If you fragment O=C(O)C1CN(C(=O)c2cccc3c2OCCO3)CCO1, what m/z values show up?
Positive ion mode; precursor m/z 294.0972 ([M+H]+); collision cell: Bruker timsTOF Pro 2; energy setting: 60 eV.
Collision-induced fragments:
mz | norm. int. | assignment
:--- | :--- | :---
77.038 | 25 | C6H5+
79.018 | 6 | C5H3O+
79.054 | 11 | C6H7+
89.039 | 2 | C7H5+
91.018 | 5 | C6H3O+
93.034 | 3 | C6H5O+
107.013 | 100 | C6H3O2+
107.050 | 11 | C7H7O+
109.029 | 2 | C6H5O2+
119.013 | 3 | C7H3O2+
121.028 | 4 | C7H5O2+
135.045 | 7 | C8H7O2+
137.024 | 11 | C7H5O3+
163.039 | 33 | C9H7O3+
CCS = 160.3
